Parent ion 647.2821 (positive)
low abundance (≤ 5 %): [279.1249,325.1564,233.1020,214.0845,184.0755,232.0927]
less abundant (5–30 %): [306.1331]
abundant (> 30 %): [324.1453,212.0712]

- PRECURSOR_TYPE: [2M+H]+
- Formula: C17H17N5O2
- Assigned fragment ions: 324.1453 C17H18N5O2+, 306.1331 C17H16N5O+, 212.0712 C13H10NO2+
- Structure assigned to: N-(1,5-dimethyl-1H-1,2,4-triazol-3-yl)-3-[(pyridin-3-yl)methoxy]benzamide
- Inferred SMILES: Cc1nc(NC(=O)c2cccc(OCc3cccnc3)c2)nn1C
- MS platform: Bruker timsTOF Pro 2
- Collision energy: 20/40/60 eV combined
- Collision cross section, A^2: 232.2
